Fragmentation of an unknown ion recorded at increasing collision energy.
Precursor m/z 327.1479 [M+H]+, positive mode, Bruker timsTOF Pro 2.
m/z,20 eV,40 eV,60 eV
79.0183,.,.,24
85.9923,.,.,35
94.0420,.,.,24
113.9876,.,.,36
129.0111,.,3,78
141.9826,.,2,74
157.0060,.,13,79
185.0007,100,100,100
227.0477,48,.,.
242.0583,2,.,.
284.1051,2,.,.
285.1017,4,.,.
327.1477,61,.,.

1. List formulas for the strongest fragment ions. 227.0477 C11H12ClO3+; 185.0007 C8H6ClO3+; 157.0060 C7H6ClO2+; 129.0111 C6H6ClO+; 79.0183 C5H3O+
2. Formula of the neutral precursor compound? C16H23ClN2O3
3. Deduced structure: COc1cc(C(=O)N2CCCNCC2)cc(Cl)c1OC(C)C
